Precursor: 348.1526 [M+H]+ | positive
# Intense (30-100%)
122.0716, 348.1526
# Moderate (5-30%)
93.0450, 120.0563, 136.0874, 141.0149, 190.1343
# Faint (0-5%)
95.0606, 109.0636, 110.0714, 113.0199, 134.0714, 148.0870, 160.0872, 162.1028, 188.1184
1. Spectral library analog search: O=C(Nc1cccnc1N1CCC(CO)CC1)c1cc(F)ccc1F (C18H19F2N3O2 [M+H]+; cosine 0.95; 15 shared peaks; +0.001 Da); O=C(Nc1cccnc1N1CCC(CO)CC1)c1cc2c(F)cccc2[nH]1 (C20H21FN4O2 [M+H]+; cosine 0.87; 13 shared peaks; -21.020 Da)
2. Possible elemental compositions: C13H25N5O2S2 (+1.0 ppm), C18H19F2N3O2 (+2.3 ppm), C18H22FN3OS (-4.1 ppm); 61 CHNOPSFCl formulas within 10 ppm
3. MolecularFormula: C18H19F2N3O2
4. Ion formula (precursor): C18H20F2N3O2+
5. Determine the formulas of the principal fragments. 190.1343 C11H16N3+, 141.0149 C7H3F2O+, 136.0874 C7H10N3+, 122.0716 C6H8N3+, 93.0450 C5H5N2+
6. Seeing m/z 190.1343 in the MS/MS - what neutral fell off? C7H4F2O2
7. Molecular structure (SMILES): O=C(Nc1cccnc1N1CCC(CO)CC1)c1cc(F)cc(F)c1
8. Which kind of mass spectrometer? Bruker timsTOF Pro 2
9. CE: stepped 20/40/60 eV
10. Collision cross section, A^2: 184.4
